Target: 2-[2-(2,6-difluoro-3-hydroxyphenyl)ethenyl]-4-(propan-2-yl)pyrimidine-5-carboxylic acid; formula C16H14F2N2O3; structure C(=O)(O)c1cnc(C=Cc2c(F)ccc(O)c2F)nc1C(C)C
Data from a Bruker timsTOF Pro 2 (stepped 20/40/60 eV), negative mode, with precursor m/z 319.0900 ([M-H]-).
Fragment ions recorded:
(275.101 : 100) <C15H13F2N2O->|(247.070 : 85) <C13H9F2N2O->|(255.095 : 29)|(227.064 : 10)|(173.029 : 9)|(186.036 : 9)|(319.091 : 7) <C16H13F2N2O3->|(233.057 : 7)|(109.010 : 4) <C6H2FO->|(235.088 : 3) <C15H11N2O->|(160.021 : 3)|(180.027 : 2)
Collision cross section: 181.9
